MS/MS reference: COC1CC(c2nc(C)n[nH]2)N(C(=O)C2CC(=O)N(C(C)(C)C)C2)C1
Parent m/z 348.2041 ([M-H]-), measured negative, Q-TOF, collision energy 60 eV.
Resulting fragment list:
{81.045, 3}
{96.056, 2}
{98.025, 29}
{107.037, 5}
{108.056, 10}
{120.057, 15}
{121.064, 13}
{122.073, 100}
{132.057, 22}
{137.058, 3}
{147.067, 7}
{148.051, 5}
{149.085, 21}
{181.110, 5}
CCS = 185.9
